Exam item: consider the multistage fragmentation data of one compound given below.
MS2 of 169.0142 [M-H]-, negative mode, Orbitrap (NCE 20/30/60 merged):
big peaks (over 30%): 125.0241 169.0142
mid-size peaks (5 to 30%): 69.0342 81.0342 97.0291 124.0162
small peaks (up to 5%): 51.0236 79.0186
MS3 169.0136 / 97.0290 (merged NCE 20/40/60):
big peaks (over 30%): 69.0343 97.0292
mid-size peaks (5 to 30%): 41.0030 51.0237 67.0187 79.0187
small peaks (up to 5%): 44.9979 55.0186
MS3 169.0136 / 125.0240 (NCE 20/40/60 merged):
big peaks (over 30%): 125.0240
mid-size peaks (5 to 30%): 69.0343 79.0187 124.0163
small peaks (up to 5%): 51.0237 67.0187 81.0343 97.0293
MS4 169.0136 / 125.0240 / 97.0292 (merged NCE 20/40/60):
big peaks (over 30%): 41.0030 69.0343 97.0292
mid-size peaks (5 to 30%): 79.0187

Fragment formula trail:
C7H5O5-, minus C2O3 gives C5H5O2-
C7H5O5-, minus CO2 gives C6H5O3-, minus CO gives C5H5O2-
{"formula": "C7H6O5", "class": "Benzene and substituted derivatives / Benzoic acids and derivatives", "name": "Gallic acid", "smiles": "O=C(O)c1cc(O)c(O)c(O)c1"}
